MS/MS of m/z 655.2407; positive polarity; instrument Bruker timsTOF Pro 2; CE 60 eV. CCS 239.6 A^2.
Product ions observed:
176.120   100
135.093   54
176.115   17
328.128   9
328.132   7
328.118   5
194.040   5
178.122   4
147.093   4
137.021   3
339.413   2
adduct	[2M+H]+
neutral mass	327.1154
formula	C16H17N5OS
precursor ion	C32H35N10O2S2+
smiles	c1cc(-c2noc(CN3CCc4c(ncn4C4CC4)C3)n2)cs1
